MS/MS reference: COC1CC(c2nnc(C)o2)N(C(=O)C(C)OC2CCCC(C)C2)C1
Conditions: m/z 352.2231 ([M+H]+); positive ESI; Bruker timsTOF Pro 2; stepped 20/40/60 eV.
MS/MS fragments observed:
- INTENSE: 100.076 256.130
- MODERATE: 68.050 172.097 184.108
- FAINT: 85.040 97.102 125.071 210.124 238.119 352.223
Collision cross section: 181.4
